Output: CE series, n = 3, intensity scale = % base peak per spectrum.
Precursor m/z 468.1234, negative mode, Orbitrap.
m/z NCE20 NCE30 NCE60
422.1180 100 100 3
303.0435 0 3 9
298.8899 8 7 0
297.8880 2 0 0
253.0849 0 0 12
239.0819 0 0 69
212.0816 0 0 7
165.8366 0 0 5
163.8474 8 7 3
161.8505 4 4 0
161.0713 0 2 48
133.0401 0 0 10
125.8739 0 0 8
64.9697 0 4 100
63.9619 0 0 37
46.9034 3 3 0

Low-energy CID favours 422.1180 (C22H20N3O4S-), whereas high-energy CID favours 64.9697 (HO2S-).
Q: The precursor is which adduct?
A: [M+HCOO]-
Q: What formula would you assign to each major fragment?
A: 422.1180 C22H20N3O4S-, 239.0819 C14H11N2O2-, 64.9697 HO2S-, 63.9619 O2S-
Q: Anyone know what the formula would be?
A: C22H21N3O4S
Q: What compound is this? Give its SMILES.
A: CCN1C(=O)c2cc(S(=O)(=O)NCc3cccc(C)c3)ccc2Oc2cccnc21
